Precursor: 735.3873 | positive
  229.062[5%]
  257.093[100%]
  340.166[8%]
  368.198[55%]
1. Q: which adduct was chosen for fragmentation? [2M+H]+
2. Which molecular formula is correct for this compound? C21H25N3O3
3. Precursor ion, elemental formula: C42H51N6O6+
4. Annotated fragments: 368.198 C21H26N3O3+, 340.166 C19H22N3O3+, 257.093 C14H13N2O3+, 229.062 C12H9N2O3+
5. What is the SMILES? c1cc(C(=O)N2CCCC3(CC3)C2)ccc1-n1ncc(C(=O)OCC)c1C
6. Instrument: Bruker timsTOF Pro 2
7. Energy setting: 60 eV
8. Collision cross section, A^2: 285.8
